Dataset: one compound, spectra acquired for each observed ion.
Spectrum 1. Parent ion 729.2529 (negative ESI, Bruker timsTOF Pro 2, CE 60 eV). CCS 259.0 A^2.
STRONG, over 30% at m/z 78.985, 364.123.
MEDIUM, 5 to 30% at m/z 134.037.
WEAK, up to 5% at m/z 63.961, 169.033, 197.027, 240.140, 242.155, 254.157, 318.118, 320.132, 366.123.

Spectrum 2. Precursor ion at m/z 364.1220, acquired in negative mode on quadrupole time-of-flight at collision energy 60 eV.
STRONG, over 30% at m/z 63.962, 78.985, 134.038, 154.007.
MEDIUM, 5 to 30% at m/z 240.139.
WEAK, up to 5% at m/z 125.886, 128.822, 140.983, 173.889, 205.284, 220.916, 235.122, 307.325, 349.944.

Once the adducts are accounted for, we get 365.1301 from 729.2529 as [2M-H]-, 365.1293 from 364.1220 as [M-H]-.
1. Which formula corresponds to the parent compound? C18H23NO5S
2. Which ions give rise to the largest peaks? from the [2M-H]- precursor, 364.123 C18H22NO5S-; 242.155 C16H20NO-; 169.033 C8H9O2S-; 134.037 C8H6O2-; 78.985 CH3O2S-
3. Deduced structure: CS(=O)(=O)Cc1ccc(C(=O)N2C(C(=O)O)CC3CCCCC32)cc1
